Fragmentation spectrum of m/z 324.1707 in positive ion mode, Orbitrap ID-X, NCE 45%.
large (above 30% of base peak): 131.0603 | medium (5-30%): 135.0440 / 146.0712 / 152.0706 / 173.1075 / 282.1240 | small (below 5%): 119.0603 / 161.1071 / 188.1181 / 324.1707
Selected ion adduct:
[M+H]+
Which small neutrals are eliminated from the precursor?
C3H6 (propene) to 282.1240
Formula:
C19H21N3O2
Compound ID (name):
2-METHOXY-N-{[1-(PROPAN-2-YL)-1H-1,3-BENZODIAZOL-5-YL]METHYL}BENZAMIDE
Write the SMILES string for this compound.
COc1ccccc1C(=O)NCc1ccc2c(c1)ncn2C(C)C
